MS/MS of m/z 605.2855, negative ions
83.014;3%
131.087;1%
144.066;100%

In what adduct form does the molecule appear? [2M-H]-
Elemental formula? C17H21NO4
Fragment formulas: 144.066 C6H10NO3-; 83.014 C4H3O2-
Give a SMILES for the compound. O=C(O)CC1COCCN1C(=O)C1CCCc2ccccc21
Instrument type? Bruker timsTOF Pro 2
CE: 60 eV
Collision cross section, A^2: 237.7
